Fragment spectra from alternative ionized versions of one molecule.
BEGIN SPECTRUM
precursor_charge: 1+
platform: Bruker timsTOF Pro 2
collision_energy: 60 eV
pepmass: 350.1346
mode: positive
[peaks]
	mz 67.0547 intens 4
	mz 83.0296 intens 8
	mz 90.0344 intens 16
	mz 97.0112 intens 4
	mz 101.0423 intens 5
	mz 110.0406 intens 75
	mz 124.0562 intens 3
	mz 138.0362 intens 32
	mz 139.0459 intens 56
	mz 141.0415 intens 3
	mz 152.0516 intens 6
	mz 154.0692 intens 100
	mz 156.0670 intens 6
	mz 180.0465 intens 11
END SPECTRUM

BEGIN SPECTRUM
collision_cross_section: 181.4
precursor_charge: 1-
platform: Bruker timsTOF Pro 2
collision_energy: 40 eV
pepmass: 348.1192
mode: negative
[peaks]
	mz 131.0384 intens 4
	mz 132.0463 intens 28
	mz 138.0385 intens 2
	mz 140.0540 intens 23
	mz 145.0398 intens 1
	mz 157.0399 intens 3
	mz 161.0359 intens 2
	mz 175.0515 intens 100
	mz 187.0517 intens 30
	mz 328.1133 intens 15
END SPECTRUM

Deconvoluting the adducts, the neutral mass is 349.1273 from 350.1346 as [M+H]+; 349.1265 from 348.1192 as [M-H]-.
Q: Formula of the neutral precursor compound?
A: C17H20FN3O2S
Q: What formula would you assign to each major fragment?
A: from the [M-H]- precursor, 328.1133 C17H18N3O2S-, 187.0517 C10H7N2O2-, 175.0515 C9H7N2O2-, 157.0399 C9H5N2O-, 140.0540 C7H10NS-
Q: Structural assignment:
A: CCc1nc(CCNC(=O)c2ccc(F)c(NC(C)=O)c2)sc1C
